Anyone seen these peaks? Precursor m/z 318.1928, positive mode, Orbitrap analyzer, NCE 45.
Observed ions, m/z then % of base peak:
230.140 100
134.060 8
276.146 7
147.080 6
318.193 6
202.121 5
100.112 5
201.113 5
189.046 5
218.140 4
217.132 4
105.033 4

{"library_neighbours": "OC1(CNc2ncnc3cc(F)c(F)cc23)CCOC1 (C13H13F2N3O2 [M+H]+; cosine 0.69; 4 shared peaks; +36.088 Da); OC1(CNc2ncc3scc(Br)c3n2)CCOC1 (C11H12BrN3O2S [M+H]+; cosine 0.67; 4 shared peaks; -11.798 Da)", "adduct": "[M+H]+", "neutral_mass": "317.1852", "candidate_formulas": "C16H23N5O2 (+1.1 ppm), C11H26F3N5S (-1.8 ppm), C13H27ClF3N3 (+3.0 ppm); 9 CHNOPSFCl formulas within 5 ppm", "formula": "C16H23N5O2", "neutral_losses": "C3H6 (propene) to 276.146", "groups": "amide; imidazole; pyrazole", "smiles": "CC(C)OCC(=O)Nc1c(-c2cnn(C)c2)nc2n1CCCC2"}
